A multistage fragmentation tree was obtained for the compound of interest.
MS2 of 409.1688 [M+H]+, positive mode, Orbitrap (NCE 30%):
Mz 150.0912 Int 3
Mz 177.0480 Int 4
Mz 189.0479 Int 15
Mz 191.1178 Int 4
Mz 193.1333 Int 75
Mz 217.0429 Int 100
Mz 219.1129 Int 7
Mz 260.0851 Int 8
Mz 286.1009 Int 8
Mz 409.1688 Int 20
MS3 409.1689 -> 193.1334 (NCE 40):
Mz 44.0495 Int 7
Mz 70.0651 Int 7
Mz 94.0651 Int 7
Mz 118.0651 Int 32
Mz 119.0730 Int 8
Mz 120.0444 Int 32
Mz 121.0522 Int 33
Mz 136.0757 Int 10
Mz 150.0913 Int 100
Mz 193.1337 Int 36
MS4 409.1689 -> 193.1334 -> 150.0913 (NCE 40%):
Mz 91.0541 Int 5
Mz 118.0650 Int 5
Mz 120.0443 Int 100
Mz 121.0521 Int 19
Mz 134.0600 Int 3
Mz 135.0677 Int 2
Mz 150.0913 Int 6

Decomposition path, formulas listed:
C22H25N4O2S+ -(C11H8N2OS)-> C11H17N2O+ -(C2H5N)-> C9H12NO+
Anyone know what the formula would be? C22H24N4O2S
Write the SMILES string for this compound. COc1ccccc1N1CCN(C(=O)Cc2csc(Nc3ccccc3)n2)CC1
